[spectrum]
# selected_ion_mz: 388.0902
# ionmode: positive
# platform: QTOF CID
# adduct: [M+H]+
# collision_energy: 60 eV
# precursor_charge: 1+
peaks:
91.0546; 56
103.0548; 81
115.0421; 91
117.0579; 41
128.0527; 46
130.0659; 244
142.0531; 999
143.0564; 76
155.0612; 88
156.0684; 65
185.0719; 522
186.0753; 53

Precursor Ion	C17H18N5O2S2+
Fragments	185.0719 C11H9N2O+; 155.0612 C10H7N2+; 142.0531 C9H6N2+
Formula	C17H17N5O2S2
Rdbe	12
Name	1-(3-methylphenyl)-4-oxo-N-[5-(propylsulfanyl)-1,3,4-thiadiazol-2-yl]-1,4-dihydropyridazine-3-carboxamide
Smiles	CCCSc1nnc(NC(=O)c2nn(-c3cccc(C)c3)ccc2=O)s1
